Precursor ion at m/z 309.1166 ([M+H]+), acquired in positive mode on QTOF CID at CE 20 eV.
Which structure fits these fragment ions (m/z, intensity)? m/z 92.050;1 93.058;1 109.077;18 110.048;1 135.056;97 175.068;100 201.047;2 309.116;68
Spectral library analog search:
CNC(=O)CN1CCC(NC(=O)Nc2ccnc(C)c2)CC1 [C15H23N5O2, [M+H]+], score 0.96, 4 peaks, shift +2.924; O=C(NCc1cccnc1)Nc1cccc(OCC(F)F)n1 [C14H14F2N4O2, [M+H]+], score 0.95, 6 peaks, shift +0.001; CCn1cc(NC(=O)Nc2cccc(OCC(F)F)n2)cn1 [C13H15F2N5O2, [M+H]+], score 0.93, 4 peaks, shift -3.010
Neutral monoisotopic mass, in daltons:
308.1085
Composition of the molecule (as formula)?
C14H14F2N4O2
Determine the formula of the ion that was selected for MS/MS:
C14H15F2N4O2+
Write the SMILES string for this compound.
O=C(NCc1ccncc1)Nc1cccc(OCC(F)F)n1
